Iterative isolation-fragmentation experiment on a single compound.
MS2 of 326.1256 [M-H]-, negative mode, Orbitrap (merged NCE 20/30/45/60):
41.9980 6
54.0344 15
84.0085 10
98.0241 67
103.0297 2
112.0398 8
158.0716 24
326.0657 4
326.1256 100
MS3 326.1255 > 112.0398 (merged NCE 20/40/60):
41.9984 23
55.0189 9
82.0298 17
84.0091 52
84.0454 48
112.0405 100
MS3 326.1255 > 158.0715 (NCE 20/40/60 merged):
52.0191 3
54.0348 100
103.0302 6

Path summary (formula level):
C16H16N5O3- -(C11H10N4O)-> C5H6NO2-
C16H16N5O3- -(C7H8N2O3)-> C9H8N3-
Question: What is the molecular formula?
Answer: C16H17N5O3
Question: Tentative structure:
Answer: Cn1nc(-c2cccnc2)cc1CNC(=O)CN1C(=O)CCC1=O
